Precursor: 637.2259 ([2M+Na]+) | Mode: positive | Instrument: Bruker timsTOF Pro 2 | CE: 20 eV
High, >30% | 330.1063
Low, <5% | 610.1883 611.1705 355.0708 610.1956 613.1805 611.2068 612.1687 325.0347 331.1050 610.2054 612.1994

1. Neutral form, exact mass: 307.1182
2. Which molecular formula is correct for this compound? C15H13N7O
3. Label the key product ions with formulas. 330.1063 C15H13N7NaO+
